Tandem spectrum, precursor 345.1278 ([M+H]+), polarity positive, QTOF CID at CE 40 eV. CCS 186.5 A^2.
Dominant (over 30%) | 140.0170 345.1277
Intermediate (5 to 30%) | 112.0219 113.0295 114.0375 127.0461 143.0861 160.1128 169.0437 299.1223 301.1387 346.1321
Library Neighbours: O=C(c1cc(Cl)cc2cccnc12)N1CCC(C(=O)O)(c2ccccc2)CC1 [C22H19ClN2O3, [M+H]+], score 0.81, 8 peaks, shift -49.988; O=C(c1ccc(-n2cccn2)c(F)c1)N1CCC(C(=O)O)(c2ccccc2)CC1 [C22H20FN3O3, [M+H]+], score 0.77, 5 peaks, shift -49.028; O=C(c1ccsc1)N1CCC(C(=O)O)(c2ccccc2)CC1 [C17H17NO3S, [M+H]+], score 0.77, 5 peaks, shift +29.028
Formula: C18H20N2O3S
Fragments: 301.1387 C17H21N2OS+, 160.1128 C11H14N+, 140.0170 C6H6NOS+
Neutral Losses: CO2 (carbon dioxide) to 301.1387
Groups: carboxylic acid; amide; benzene ring; piperidine; thiazole
Smiles: O=C(c1sc(C)nc1C)N1CCC(C(=O)O)(c2ccccc2)CC1
Name: 1-(2,4-dimethyl-1,3-thiazole-5-carbonyl)-4-phenylpiperidine-4-carboxylic acid
